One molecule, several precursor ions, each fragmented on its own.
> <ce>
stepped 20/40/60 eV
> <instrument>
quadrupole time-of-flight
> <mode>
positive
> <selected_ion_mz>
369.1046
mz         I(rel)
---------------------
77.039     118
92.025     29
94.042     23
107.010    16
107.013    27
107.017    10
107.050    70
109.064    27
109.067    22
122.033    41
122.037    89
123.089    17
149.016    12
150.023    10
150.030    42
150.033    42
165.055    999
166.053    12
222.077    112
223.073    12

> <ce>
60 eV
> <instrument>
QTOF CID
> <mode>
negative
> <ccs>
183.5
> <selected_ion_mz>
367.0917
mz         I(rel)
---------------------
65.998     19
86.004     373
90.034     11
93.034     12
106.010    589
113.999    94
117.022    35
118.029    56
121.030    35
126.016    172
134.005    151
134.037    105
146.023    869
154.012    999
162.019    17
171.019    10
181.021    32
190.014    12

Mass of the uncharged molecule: 368.0973 from 369.1046 as [M+H]+; 368.0990 from 367.0917 as [M-H]-.
- What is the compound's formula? C17H15F3N2O4
- Base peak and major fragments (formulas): from the [M+H]+ precursor, 222.077 C11H12NO4+, 165.055 C9H9O3+, 77.039 C6H5+
- Proper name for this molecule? 2-[(2,5-dimethoxyphenyl)formamido]-N-(2,3,4-trifluorophenyl)acetamide
- SMILES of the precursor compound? COc1ccc(OC)c(C(=O)NCC(=O)Nc2ccc(F)c(F)c2F)c1
